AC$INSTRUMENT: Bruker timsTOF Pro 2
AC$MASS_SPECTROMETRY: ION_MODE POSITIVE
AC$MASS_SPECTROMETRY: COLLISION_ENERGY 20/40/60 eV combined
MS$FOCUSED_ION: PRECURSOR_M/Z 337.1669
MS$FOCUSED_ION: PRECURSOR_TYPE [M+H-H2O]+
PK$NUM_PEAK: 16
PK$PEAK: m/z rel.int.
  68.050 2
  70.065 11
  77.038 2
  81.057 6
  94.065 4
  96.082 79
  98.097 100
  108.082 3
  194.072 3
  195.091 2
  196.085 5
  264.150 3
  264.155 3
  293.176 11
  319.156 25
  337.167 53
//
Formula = C19H22N4O3
Smiles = CN1CCC(Nc2ccccc2NC(=O)c2ccc(C(=O)O)nc2)CC1
